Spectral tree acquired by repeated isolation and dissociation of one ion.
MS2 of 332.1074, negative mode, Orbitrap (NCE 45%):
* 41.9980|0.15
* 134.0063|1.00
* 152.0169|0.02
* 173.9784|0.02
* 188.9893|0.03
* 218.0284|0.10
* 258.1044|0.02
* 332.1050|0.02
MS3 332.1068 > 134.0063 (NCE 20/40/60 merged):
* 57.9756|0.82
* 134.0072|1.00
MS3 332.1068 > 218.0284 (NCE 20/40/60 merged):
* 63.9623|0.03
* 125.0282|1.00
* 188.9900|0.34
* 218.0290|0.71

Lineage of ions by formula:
C16H18N3O3S- -(C9H14N2O3)-> C7H4NS-
1. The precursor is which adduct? [M-H]-
2. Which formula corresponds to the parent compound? C16H19N3O3S
3. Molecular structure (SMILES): N1(C(=O)OC)CCC(CNC(=O)c2ccc3ncsc3c2)CC1
